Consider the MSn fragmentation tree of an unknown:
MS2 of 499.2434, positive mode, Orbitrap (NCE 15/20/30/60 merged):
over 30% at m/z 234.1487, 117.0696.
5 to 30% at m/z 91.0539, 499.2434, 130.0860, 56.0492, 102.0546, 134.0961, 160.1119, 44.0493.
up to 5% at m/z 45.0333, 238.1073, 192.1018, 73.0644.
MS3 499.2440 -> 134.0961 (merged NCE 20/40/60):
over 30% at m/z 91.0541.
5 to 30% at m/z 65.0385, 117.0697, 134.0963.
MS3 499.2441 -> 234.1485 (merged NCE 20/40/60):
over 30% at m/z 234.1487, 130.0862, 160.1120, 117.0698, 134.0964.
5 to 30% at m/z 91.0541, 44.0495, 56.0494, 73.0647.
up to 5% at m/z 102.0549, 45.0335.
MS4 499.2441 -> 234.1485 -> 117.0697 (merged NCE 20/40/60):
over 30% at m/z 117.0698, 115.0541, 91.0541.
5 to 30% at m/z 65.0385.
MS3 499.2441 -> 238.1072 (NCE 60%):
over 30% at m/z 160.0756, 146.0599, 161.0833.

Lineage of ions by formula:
C27H35N2O7+ -(C18H23NO7)-> C9H12N+
C27H35N2O7+ -(C13H15NO5)-> C14H20NO2+ -(C5H11NO2)-> C9H9+
C27H35N2O7+ -(C15H19NO3)-> C12H16NO4+
Adduct: [M+H]+
Formula: C27H34N2O7
Name: Moexipril
Smiles: CCOC(=O)C(CCc1ccccc1)NC(C)C(=O)N1Cc2cc(OC)c(OC)cc2CC1C(=O)O
